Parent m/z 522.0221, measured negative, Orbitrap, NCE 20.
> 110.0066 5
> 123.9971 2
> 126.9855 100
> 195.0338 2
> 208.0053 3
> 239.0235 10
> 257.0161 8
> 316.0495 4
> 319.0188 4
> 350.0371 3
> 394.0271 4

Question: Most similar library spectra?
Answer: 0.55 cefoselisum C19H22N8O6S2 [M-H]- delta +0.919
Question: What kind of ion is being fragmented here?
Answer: [M-H]-
Question: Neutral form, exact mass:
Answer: 523.0290
Question: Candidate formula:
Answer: C19H17N5O7S3
Question: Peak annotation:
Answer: 126.9855 C5H3O2S-, 110.0066 C5H4NS-
Question: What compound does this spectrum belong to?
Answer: Ceftiofur
Question: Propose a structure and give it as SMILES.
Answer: CON=C(C(=O)NC1C(=O)N2C(C(=O)O)=C(CSC(=O)c3ccco3)CSC12)c1csc(N)n1
